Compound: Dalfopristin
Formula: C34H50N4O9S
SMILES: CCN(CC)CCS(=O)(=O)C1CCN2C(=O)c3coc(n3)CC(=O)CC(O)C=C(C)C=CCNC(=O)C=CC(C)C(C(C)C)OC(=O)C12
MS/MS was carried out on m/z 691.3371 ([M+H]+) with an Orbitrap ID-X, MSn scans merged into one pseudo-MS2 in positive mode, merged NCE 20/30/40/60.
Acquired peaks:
    58.0650|100
    166.0896|36
    73.0884|22
    337.1183|16
    105.0697|15
    77.0385|8
    79.0541|8
    133.0647|7
    355.1295|6
    109.1008|5
    95.0490|5
    100.1119|5
    86.0961|4
    67.0538|4
    72.0806|4
    103.0542|4
    673.3290|3
    186.0912|3
    205.0607|3
    311.1397|3
